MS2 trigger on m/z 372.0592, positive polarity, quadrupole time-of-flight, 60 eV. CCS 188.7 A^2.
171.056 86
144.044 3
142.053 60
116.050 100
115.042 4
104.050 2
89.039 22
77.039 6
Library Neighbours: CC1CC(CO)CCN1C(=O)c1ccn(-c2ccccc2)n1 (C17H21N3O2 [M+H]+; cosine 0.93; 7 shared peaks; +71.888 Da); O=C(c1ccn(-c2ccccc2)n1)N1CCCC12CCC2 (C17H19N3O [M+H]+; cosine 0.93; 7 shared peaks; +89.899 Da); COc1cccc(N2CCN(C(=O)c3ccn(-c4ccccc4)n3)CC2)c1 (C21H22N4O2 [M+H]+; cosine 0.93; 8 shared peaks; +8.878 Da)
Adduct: [M+H]+
Formula: C16H13N5O2S2
Fragments: 171.056 C10H7N2O+, 142.053 C9H6N2+, 77.039 C6H5+
Diagnostic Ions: 77.039 = phenyl
Smiles: n1c(C(=O)Nc2nnc(SCC=C)s2)c(=O)ccn1-c1ccccc1
